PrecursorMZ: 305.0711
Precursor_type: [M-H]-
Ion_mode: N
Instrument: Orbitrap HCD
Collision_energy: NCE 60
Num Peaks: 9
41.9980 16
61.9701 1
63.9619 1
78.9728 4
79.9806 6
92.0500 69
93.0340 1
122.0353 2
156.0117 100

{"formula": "C13H14N4O3S", "smiles": "O=C(NCCNS(=O)(=O)c1ccccc1)c1cnccn1"}
